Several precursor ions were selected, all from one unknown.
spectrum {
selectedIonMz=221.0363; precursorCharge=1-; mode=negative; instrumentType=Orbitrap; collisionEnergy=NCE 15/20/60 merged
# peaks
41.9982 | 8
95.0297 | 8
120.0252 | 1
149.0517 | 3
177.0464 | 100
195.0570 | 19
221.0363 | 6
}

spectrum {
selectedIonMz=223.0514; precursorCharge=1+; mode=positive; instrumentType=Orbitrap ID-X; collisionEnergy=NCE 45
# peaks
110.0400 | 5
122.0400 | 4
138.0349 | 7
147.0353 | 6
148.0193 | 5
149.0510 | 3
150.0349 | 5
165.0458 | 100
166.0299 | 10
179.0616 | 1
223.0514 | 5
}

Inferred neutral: 222.0436 from 221.0363 as [M-H]-, 222.0441 from 223.0514 as [M+H]+
formula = C10H7FN2O3
fragments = from the [M-H]- precursor, 177.0464 C9H6FN2O-, 41.9982 CNO-
smiles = O=C(O)Cn1cnc2ccc(F)cc2c1=O
